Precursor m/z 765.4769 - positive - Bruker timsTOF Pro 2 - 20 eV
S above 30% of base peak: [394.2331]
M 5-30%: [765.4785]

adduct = [2M+Na]+
neutral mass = 371.2434
formula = C19H29N7O
precursor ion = C38H58N14NaO2+
fragments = 394.2331 C19H29N7NaO+
